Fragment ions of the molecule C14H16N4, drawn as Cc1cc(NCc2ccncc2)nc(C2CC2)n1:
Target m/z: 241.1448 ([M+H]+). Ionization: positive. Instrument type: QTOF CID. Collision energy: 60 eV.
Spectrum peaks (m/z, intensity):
65.0389 : 0.50
68.0497 : 0.11
80.0500 : 0.08
82.0527 : 0.07
92.0501 : 1.00
93.0575 : 0.46
131.0616 : 0.11
148.0884 : 0.35
Ion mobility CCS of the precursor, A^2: 160.6
